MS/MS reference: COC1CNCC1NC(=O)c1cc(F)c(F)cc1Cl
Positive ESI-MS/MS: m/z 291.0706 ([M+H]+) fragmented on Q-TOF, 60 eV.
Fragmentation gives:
68.0499:85[C4H6N+] 96.9843:26 112.0122:20[C6H2F2+] 146.9812:100[C6H2ClF2+] 174.9800:72
Ion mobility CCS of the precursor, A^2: 161.7
